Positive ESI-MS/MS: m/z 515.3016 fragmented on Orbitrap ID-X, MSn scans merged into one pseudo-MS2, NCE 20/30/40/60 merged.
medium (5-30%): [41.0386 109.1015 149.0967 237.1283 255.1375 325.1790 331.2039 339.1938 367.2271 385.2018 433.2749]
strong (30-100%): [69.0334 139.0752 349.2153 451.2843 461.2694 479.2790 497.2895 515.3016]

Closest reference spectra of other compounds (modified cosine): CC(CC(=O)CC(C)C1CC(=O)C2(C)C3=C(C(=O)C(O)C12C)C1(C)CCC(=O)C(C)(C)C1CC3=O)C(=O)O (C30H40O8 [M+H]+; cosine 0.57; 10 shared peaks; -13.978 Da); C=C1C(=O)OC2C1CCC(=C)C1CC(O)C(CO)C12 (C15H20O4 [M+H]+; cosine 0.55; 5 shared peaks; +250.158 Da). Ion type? [M+H-H2O]+. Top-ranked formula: C30H44O8. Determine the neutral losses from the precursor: H2O (water) to 497.2895; H4O2 (two waters) to 479.2790. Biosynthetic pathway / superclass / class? Terpenoids > Triterpenoids. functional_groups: carboxylic acid, ketone, alcohol, steroid-type tetracycle. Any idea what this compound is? Ganoderic Acid G. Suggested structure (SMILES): CC(CC(=O)CC(C)C1CC(=O)C2(C)C3=C(C(=O)C(O)C12C)C1(C)CCC(O)C(C)(C)C1CC3O)C(=O)O. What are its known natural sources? Ganoderma lucidum.
